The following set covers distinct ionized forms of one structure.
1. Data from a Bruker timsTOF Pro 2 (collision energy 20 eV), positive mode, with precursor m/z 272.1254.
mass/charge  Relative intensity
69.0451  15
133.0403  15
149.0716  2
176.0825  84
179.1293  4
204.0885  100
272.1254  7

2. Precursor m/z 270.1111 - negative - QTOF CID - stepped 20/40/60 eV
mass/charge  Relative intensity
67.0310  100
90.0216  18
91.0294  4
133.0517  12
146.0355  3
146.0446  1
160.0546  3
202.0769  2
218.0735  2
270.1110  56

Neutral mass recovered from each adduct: 271.1181 from 272.1254 as [M+H]+, 271.1184 from 270.1111 as [M-H]-.
FORMULA: C12H13N7O
FRAGMENTS: from the [M-H]- precursor, 67.0310 C3H3N2-
SMILES: Cn1nnc2cc(C(=O)NCCn3ccnc3)cnc21
